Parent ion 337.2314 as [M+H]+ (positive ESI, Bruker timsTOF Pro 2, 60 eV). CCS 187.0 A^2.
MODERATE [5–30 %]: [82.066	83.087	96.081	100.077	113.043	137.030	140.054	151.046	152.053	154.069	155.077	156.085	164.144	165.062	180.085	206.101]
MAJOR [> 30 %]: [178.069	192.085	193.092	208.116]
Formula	C19H32N2OS
Smiles	CC(C)(C)c1csc(CC2(O)CCN(CC3CCCC3)CC2)n1
